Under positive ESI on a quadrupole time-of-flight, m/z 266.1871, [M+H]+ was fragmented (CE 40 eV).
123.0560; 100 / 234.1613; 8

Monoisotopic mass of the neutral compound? 265.1790
From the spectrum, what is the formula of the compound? C14H23N3O2
MS2 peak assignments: 234.1613 C13H20N3O+, 123.0560 C6H7N2O+
Can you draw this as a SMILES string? COCc1nn(C)cc1C(=O)N1CCCCCCC1
